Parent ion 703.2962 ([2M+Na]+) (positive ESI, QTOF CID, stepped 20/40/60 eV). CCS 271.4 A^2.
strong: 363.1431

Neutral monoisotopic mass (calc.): 340.1535. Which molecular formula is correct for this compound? C18H20N4O3. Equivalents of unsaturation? 11.
